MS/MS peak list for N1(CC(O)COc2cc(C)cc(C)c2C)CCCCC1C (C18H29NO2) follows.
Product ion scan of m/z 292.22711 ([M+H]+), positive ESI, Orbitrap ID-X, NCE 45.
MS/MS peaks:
>30%: 112.11160 [C7H14N+] 156.13780 [C9H18NO+]
5-30%: 44.04926 [C2H6N+] 98.09598 [C6H12N+] 138.12726 [C9H16N+] 149.09564 [C10H13O+] 175.11145 [C12H15O+] 292.22681 [C18H30NO2+]
